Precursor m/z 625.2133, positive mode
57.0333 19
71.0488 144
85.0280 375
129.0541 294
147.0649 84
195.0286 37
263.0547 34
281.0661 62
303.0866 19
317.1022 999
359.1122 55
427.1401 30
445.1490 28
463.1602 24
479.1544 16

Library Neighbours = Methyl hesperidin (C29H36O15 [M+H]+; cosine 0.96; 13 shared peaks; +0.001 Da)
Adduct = [M+H]+
Formula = C29H36O15
Fragments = 359.1122 C19H19O7+, 317.1022 C17H17O6+, 281.0661 C13H13O7+, 195.0286 C9H7O5+, 147.0649 C6H11O4+, 129.0541 C6H9O3+, 85.0280 C4H5O2+, 71.0488 C4H7O+
Class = Flavonoid glycosides
Smiles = COc1ccc(C=CC(=O)c2c(O)cc(OC3OC(COC4OC(C)C(O)C(O)C4O)C(O)C(O)C3O)cc2OC)cc1O
Name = Hesperidin methylchalcone
Instrument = Orbitrap ID-X
Collision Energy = 15% (normalized)
